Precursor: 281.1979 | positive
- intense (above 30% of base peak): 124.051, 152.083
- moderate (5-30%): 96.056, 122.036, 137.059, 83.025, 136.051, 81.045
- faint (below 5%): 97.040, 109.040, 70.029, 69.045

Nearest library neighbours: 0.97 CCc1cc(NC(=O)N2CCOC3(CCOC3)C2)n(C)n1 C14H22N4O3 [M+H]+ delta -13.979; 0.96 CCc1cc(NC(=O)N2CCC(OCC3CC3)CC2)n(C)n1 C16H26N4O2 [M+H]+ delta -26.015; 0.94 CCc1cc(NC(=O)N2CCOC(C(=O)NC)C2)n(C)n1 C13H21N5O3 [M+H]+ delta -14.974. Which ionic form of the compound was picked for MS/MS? [M+H]+. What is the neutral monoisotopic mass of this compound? 280.1899. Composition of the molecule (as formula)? C14H24N4O2. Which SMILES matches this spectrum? CCc1cc(NC(=O)N2CCOC(C)(CC)C2)n(C)n1. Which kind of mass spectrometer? Bruker timsTOF Pro 2. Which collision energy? 60 eV. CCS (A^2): 173.1.
